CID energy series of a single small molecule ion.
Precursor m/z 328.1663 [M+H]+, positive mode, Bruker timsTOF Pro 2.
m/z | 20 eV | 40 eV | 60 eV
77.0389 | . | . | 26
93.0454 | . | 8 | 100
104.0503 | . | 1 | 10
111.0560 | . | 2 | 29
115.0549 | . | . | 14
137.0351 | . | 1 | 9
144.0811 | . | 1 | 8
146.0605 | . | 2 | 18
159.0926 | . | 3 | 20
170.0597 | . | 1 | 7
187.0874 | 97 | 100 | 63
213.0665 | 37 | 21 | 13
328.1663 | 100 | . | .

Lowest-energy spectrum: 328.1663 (C18H22N3O3+) on top. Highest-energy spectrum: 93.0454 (C5H5N2+) on top.
{"fragments": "213.0665 C12H9N2O2+; 187.0874 C11H11N2O+; 159.0926 C10H11N2+; 111.0560 C5H7N2O+; 93.0454 C5H5N2+; 77.0389 C6H5+", "formula": "C18H21N3O3", "smiles": "O=C(Nc1ccnc(Oc2ccccc2)c1)NC1CCC(O)CC1", "name": "1-(2-phenoxypyridin-4-yl)-3-[(1r,4r)-4-hydroxycyclohexyl]urea"}
